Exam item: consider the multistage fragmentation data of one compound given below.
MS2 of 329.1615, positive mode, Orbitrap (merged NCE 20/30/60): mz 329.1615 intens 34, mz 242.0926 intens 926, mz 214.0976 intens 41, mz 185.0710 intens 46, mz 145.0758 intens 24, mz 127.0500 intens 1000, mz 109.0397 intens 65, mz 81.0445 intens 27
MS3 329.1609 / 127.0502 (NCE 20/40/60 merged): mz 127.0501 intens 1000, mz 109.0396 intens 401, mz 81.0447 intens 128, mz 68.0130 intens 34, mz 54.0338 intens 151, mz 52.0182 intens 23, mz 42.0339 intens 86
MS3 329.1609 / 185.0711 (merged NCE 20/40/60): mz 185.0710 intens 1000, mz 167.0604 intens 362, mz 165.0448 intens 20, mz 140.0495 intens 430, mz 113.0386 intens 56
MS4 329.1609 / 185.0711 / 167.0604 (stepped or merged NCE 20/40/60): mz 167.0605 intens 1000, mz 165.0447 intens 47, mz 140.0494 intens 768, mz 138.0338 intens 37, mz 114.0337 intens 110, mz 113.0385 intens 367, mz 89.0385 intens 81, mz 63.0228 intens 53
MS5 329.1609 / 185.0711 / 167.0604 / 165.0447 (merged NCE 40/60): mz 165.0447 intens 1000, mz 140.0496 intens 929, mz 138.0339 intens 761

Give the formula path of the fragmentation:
C17H21N4O3+, minus C6H12N2O2 gives C11H9N2O+, minus H2O gives C11H7N2+, minus H2 gives C11H5N2+
Precursor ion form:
[M+H]+
Provide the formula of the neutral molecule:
C17H20N4O3
Best-matching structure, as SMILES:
O=C(Nc1ccc(C)c(C(=O)N2CCOCC2)c1)c1cn(C)cn1
